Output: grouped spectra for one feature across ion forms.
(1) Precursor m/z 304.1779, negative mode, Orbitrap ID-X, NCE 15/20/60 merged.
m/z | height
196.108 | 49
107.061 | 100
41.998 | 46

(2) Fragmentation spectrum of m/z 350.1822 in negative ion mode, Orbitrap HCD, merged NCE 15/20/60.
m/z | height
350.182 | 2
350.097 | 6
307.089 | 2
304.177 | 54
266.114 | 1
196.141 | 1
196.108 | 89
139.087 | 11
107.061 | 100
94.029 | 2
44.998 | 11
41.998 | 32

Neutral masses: 305.1852 from 304.1779 as [M-H]-, 305.1840 from 350.1822 as [M+HCOO]-.
- Formula: C15H23N5O2
- Annotate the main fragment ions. from the [M+HCOO]- precursor, 304.177 C15H22N5O2-; 196.108 C9H14N3O2-; 139.087 C7H11N2O-; 107.061 C6H7N2-; 41.998 CNO-
- Translate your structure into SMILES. CNC(=O)CN1CCC(NC(=O)Nc2ccnc(C)c2)CC1
